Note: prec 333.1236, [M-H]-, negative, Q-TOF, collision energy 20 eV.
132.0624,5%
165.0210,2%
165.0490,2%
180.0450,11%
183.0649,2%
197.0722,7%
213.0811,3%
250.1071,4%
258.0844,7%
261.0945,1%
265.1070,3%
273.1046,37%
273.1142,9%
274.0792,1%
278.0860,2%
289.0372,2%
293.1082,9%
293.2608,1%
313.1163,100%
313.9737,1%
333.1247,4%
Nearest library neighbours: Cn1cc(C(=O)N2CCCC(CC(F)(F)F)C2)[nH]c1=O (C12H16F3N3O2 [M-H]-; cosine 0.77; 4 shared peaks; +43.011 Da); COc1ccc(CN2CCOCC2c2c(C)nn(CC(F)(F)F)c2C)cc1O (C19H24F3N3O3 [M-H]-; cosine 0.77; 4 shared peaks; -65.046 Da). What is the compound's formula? C15H18F4N2O2. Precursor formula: C15H17F4N2O2-. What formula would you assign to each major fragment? 313.1163 C15H16F3N2O2-; 293.1082 C15H15F2N2O2-; 273.1046 C15H14FN2O2-; 213.0811 C13H10FN2-; 132.0624 C6H8F2N-. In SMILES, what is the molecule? COc1ccc(F)cc1CNC(=O)N1CCCC(C(F)(F)F)C1.
